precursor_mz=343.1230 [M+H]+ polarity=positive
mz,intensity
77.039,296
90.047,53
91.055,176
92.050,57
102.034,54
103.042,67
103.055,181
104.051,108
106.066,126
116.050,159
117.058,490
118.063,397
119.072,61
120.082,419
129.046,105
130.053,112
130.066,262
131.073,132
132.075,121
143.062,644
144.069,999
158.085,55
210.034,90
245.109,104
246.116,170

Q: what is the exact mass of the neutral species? 342.1150
Formula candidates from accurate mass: C17H24ClO3P (+1.7 ppm), C17H18N4O2S (+2.0 ppm), C10H20F5N2O3P (+7.5 ppm), C17H23FO2S2 (+9.9 ppm); 79 CHNOPSFCl formulas within 10 ppm
Assigned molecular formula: C17H18N4O2S
Main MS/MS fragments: 246.116 C17H14N2+; 144.069 C9H8N2+; 130.066 C9H8N+; 120.082 C8H10N+; 117.058 C8H7N+; 103.055 C8H7+; 91.055 C7H7+; 77.039 C6H5+
Q: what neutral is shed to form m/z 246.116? H5N2O2S
Fingerprint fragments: 77.039 = phenyl
Best-matching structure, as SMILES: N#Cc1cc(S(N)(=O)=O)ccc1N1CCN(c2ccccc2)CC1
Which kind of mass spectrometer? Bruker timsTOF Pro 2
Energy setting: 60 eV
CCS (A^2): 185.4
